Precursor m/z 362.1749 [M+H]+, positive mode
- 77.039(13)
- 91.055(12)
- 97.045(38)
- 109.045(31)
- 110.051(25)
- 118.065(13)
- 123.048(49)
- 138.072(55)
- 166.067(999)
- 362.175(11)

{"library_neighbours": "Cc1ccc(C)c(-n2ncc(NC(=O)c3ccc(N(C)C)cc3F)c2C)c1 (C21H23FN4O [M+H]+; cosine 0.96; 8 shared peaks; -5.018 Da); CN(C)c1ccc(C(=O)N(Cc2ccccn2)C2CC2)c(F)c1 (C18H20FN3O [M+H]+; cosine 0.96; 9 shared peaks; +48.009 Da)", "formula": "C16H20FN7O2", "groups": "amide; aniline nitrogen; benzene ring; piperazine; aryl fluoride", "smiles": "CN(C)c1ccc(C(=O)N2CCN(C(=O)Cn3cnnn3)CC2)c(F)c1", "instrument": "Bruker timsTOF Pro 2", "collision_energy": "stepped 20/40/60 eV", "ccs": "179.5"}
